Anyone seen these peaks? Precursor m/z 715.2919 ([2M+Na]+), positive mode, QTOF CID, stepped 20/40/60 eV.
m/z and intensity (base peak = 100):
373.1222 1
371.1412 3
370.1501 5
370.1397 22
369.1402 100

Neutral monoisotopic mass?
346.1504
Formula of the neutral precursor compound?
C16H21F3N2O3
